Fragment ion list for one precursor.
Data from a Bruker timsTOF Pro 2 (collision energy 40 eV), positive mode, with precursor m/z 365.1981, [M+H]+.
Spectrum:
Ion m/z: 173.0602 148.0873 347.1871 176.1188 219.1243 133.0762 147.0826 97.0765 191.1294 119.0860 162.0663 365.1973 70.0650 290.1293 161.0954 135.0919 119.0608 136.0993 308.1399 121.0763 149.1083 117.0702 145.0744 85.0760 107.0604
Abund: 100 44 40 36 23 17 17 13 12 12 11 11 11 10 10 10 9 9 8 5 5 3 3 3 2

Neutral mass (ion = [M+H]+): 365.1981 - 1.0073 = 364.1908 Da.
Got 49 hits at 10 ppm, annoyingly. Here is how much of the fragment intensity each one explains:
C14H24N10S +0.6 ppm, 79%
C18H25FN4O3 -0.7 ppm, 91%
C12H26FN8O2P +2.2 ppm, 87%
C21H24N4O2 +2.5 ppm, 95%
C18H28N4O2S -6.8 ppm, 85%
Result: C21H24N4O2 explains the most MS/MS signal at +2.5 ppm, RDBE 12.
Subformula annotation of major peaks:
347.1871 C21H23N4O+, loss of water (H2O)
219.1243 C11H15N4O+, loss of C10H10O
176.1188 C10H14N3+, loss of C11H11NO2
173.0602 C11H9O2+, loss of C10H16N4
148.0873 C8H10N3+, loss of C13H15NO2
Substructure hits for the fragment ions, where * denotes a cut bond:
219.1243 *C(=O)Nc1ccc(N2CCN(C)CC2)cn1
176.1188 *c1ccc(N2CCN(C)CC2)cn1
173.0602 *C(=O)c1oc2c(C)cccc2c1C
Our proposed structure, O=C(Nc1ccc(N2CCN(C)CC2)cn1)c1oc2c(C)cccc2c1C, matches the formula C21H24N4O2.
